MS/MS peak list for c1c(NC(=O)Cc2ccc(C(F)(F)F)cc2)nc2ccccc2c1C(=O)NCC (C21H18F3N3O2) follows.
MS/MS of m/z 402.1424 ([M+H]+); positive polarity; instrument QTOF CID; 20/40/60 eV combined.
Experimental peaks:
402.145 100 C21H19F3N3O2+
217.114 10
216.115 83
199.088 5
188.083 5
173.072 3
171.056 4
161.072 3
159.042 15 C8H6F3+
145.077 7
144.063 3
143.061 3
128.050 12
109.046 3
